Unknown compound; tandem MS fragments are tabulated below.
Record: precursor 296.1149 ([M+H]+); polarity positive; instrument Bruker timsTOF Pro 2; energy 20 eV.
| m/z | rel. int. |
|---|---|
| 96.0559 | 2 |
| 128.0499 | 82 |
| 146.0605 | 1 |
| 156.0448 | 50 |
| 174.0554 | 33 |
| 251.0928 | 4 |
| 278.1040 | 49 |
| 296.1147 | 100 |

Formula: C15H13N5O2
Smiles: NC(=O)Cn1ccc(NC(=O)c2nccc3ccccc23)n1
